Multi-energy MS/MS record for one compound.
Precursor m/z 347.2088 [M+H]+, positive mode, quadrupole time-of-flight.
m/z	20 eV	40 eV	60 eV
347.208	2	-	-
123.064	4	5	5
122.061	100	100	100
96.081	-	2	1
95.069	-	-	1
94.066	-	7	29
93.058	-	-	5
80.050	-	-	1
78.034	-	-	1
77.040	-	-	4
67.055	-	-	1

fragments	122.061 C7H8NO+, 94.066 C6H8N+
formula	C18H26N4O3
smiles	C1(C(NC(=O)c2[nH]c(C)cc2C)c2nc(C(C)C)no2)CCOCC1
